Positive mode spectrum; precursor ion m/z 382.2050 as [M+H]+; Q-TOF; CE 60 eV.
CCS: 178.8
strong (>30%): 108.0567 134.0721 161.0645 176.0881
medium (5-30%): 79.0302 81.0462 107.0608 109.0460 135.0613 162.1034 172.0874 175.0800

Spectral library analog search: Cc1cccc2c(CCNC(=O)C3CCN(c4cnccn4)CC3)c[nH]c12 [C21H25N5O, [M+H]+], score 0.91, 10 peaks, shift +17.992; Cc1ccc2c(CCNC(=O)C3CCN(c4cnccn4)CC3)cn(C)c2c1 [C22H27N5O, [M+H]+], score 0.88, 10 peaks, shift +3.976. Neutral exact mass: 381.1965. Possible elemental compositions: C18H25F2N5O2 (+0.2 ppm), C17H32FNO5S (-2.1 ppm), C15H32ClN5O2S (+3.1 ppm), C21H24FN5O (+3.2 ppm); 50 CHNOPSFCl formulas within 10 ppm. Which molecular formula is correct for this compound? C21H24FN5O. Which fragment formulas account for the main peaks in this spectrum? 176.0881 C11H11FN+; 175.0800 C11H10FN+; 172.0874 C10H10N3+; 161.0645 C10H8FN+; 107.0608 C6H7N2+. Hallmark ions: 109.0460 = fluorobenzyl. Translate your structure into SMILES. Cn1cc(CCNC(=O)C2CCN(c3cnccn3)CC2)c2ccc(F)cc21.
